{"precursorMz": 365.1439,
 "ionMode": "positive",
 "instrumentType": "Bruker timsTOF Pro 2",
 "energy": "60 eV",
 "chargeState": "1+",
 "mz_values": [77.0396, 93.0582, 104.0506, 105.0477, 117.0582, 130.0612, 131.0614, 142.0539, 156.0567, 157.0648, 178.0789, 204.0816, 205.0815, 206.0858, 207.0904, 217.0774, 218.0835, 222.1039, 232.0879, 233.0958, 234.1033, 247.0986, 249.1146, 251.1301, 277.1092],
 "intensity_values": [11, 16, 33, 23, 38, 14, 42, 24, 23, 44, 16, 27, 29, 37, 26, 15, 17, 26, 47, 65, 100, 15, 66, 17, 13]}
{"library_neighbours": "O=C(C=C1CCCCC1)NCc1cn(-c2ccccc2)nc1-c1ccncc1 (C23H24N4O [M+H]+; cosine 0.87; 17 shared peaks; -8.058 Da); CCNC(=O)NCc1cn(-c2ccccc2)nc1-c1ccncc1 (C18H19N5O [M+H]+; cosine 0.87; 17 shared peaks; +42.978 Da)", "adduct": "[M+H]+", "candidate_formulas": "C20H20N4OS (+2.3 ppm), C17H30ClO2PS (-7.3 ppm), C14H25N2O7P (-9.1 ppm), C13H27Cl2FN2O4 (+9.4 ppm); 99 CHNOPSFCl formulas within 10 ppm", "formula": "C20H20N4OS", "diagnostic_ions": "77.0396 = phenyl", "smiles": "C=CCSCC(=O)NCc1cn(-c2ccccc2)nc1-c1ccncc1", "name": "N-{[1-phenyl-3-(pyridin-4-yl)-1H-pyrazol-4-yl]methyl}-2-(prop-2-en-1-ylsulfanyl)acetamide"}
